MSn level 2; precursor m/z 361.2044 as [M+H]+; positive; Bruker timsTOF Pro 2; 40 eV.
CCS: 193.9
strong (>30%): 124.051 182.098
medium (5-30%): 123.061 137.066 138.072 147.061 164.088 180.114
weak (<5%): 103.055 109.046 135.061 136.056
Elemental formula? C19H25FN4O2. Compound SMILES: C(C)C(C)n1nc(NC(=O)N2CCOC(c3ccc(F)cc3)C2)cc1C.
